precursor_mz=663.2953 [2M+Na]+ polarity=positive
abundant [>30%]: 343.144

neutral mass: 320.1536
formula: C17H21FN2O3
instrument: Bruker timsTOF Pro 2
collision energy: 20 eV
ccs: 245.7
